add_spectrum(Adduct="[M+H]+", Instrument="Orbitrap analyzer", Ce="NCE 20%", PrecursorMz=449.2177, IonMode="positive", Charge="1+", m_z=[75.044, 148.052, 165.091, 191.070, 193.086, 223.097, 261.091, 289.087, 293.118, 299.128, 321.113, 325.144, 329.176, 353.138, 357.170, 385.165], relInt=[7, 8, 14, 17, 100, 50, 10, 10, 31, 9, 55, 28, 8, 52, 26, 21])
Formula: C24H32O8
Annotated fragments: 357.170 C21H25O5+; 353.138 C21H21O5+; 325.144 C20H21O4+; 223.097 C12H15O4+; 193.086 C11H13O3+
Biosynthesis-based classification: Shikimates and Phenylpropanoids; Lignans; Neolignans
Enter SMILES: C=CCC12C=C(OC)C(=O)C(OC)(OC)C1C1C(C=CC)=CC2(OC)C(=O)C1(OC)OC
Which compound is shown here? Isoasatone A
Name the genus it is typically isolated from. Asarum
